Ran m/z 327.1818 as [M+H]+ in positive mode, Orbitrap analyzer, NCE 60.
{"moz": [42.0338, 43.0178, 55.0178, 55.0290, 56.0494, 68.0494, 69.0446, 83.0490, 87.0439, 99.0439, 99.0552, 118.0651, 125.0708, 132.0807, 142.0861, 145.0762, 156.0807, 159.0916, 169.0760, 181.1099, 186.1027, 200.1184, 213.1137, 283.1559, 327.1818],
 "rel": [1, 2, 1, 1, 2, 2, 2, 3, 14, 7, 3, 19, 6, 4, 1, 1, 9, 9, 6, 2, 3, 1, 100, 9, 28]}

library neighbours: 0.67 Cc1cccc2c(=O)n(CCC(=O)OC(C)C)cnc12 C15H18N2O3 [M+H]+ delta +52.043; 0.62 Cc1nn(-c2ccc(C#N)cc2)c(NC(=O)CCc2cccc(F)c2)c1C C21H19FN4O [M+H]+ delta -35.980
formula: C18H22N4O2
fragments: 283.1559 C16H19N4O+; 213.1137 C12H13N4+; 169.0760 C11H9N2+; 99.0439 C5H7O2+; 87.0439 C4H7O2+
rdbe: 10
smiles: Cc1cccc(-c2nnc(C)c(N3CCC4(CC3)OCCO4)n2)c1
